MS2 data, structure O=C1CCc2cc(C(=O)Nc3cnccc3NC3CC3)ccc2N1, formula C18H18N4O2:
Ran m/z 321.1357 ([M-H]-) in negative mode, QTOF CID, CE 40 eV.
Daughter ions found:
BEGIN PEAKS
118.041 (39)
133.027 (10)
134.035 (41)
146.063 (13)
263.093 (100)
266.108 (5)
288.097 (15)
END PEAKS
